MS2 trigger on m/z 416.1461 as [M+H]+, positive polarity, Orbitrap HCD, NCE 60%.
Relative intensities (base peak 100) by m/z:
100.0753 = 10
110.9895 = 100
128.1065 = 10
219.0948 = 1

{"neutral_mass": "415.1388", "formula": "C21H25N3O2S2", "fragments": "128.1065 C7H14NO+; 110.9895 C5H3OS+; 100.0753 C5H10NO+", "diagnostic_ions": "100.0753 = methylene-morpholinium", "smiles": "CCc1ccc2nc(N(CCCN3CCOCC3)C(=O)c3cccs3)sc2c1"}
